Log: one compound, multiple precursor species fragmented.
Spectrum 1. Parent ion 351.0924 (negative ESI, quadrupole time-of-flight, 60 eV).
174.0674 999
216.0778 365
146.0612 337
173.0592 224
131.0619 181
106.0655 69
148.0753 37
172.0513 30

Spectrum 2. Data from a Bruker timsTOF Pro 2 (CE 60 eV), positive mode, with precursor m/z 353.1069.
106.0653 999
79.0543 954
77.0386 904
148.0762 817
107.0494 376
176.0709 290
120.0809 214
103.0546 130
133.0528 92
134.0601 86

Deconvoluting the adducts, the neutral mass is 352.0997 from 351.0924 as [M-H]-, 352.0996 from 353.1069 as [M+H]+.
FORMULA: C18H16N4O2S
FRAGMENTS: from the [M+H]+ precursor, 176.0709 C10H10NO2+; 148.0762 C9H10NO+; 106.0653 C7H8N+; 79.0543 C6H7+; 77.0386 C6H5+
SMILES: CC(=O)Nc1cc(C(=O)Nc2nc(-c3ccccc3)ns2)ccc1C
